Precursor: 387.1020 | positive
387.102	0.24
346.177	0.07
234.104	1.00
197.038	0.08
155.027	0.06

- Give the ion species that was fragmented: [M+Na]+
- Which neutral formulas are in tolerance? C10H20F4N6S2 (+0.2 ppm), C17H21ClN4OS (+0.9 ppm), C11H25O11P (-1.8 ppm), C11H22F2N2O7S (+3.3 ppm); 57 CHNOPSFCl formulas within 5 ppm
- Neutral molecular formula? C17H21ClN4OS
- Assign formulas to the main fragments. 234.104 C10H17N3NaS+
- What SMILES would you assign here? Cc1nc(CN2CCCN(C(=O)Nc3cccc(Cl)c3)CC2)cs1
- MS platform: Orbitrap ID-X
- Energy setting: 20% (normalized)
